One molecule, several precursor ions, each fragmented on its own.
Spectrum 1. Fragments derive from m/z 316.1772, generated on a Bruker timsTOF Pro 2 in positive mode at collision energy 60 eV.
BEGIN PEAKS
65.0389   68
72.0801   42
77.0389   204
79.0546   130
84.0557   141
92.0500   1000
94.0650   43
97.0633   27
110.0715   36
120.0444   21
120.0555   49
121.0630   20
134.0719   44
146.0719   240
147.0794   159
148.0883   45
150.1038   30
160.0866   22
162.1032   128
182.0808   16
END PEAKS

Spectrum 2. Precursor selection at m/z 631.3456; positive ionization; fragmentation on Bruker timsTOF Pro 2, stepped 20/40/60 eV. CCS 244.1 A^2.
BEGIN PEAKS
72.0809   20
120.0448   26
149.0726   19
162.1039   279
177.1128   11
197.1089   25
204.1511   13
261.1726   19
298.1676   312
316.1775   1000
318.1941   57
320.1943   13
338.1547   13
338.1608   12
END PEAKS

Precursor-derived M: 315.1699 from 316.1772 as [M+H]+; 315.1692 from 631.3456 as [2M+H]+.
Formula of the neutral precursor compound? C16H21N5O2. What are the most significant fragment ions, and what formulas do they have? from the [M+H]+ precursor, 146.0719 C8H8N3+; 92.0500 C6H6N+; 84.0557 C3H6N3+; 79.0546 C6H7+; 77.0389 C6H5+. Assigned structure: Cc1cccnc1C(=O)NCC1CC(c2nncn2C)CC1O.
